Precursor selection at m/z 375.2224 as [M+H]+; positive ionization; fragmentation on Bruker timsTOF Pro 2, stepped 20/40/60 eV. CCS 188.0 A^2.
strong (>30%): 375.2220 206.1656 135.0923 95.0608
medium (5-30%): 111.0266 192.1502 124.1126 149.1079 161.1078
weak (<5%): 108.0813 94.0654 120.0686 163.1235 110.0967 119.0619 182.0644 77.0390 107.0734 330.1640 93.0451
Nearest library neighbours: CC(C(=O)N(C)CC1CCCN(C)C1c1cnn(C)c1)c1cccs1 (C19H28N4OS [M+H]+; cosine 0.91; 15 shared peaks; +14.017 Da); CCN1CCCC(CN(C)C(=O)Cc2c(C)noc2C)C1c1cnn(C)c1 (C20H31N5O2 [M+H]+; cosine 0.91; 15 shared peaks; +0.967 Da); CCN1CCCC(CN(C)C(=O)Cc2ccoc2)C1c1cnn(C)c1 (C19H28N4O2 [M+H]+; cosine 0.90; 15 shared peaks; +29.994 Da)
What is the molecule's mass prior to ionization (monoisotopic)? 374.2140
Composition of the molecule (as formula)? C20H30N4OS
Putative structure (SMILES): CCN1CCCC(CN(C)C(=O)C(C)c2cccs2)C1c1cnn(C)c1
Name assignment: N-{[(2R,3S)-1-ethyl-2-(1-methyl-1H-pyrazol-4-yl)piperidin-3-yl]methyl}-N-methyl-2-(thiophen-2-yl)propanamide
